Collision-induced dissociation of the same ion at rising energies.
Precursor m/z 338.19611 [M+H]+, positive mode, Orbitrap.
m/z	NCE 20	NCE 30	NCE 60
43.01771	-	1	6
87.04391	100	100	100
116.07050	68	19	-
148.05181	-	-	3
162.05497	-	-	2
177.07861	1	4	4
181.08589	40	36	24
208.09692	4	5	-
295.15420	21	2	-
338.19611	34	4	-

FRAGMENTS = 295.15420 C16H23O5+; 181.08589 C10H13O3+; 116.07050 C5H10NO2+; 87.04391 C4H7O2+
FORMULA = C18H27NO5
SMILES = COc1cc(C2NCCC3(OCCO3)C2(C)C)cc(OC)c1OC
